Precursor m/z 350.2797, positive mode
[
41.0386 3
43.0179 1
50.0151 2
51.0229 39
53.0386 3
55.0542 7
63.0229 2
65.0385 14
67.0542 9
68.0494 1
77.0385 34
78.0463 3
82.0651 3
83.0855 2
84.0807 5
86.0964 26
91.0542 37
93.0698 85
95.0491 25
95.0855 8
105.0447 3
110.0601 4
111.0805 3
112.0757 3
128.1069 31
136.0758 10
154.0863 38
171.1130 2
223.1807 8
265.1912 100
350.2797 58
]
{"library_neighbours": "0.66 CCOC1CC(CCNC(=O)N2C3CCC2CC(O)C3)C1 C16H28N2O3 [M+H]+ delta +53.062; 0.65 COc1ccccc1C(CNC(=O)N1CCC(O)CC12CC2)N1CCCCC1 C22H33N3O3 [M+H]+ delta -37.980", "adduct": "[M+H]+", "neutral_mass": "349.2729", "candidate_formulas": "C15H36ClN7 (+1.0 ppm), C20H35N3O2 (-1.4 ppm), C13H32FN9O (+3.0 ppm), C17H36FN3O3 (-4.7 ppm); 5 CHNOPSFCl formulas within 5 ppm", "formula": "C20H35N3O2", "smiles": "O=C(NCC1(N2CCCCC2)CCCCC1)N1C2CCC1CC(O)C2", "instrument": "Orbitrap ID-X, MSn scans merged into one pseudo-MS2", "collision_energy": "merged NCE 15/20/40/45/60"}
